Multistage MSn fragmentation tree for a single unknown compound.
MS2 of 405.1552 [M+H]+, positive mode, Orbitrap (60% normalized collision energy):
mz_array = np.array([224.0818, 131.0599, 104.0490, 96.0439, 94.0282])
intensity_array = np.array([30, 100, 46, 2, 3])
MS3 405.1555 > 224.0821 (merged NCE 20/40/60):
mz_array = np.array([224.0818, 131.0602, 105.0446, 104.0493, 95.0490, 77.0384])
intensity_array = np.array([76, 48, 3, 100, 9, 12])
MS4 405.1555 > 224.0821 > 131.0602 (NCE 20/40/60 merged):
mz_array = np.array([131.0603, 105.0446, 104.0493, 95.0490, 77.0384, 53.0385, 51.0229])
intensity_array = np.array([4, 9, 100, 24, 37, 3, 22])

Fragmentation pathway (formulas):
C22H21N4O4+ -(C9H11NO3)-> C13H10N3O+
Formula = C22H20N4O4
Smiles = COc1ccc(OC)c(NC(=O)Cn2cccc2-c2nnc(-c3ccccc3)o2)c1
